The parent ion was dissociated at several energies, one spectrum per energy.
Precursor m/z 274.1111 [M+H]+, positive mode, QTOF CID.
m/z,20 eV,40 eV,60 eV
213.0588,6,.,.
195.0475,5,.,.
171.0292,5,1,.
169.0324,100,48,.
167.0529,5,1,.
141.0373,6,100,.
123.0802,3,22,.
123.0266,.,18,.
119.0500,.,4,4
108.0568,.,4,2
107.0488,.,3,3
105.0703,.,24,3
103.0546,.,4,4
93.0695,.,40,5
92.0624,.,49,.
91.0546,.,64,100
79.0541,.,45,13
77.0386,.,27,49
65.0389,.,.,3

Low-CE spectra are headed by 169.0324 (C8H9O2S+); high-CE spectra are headed by 91.0546 (C7H7+).
Fragments	169.0324 C8H9O2S+; 141.0373 C7H9OS+; 123.0802 C8H11O+; 123.0266 C7H7S+; 105.0703 C8H9+; 93.0695 C7H9+; 92.0624 C7H8+; 91.0546 C7H7+
Formula	C12H19NO4S
Smiles	CCOc1cc(C)c(C)cc1S(=O)(=O)NCCO
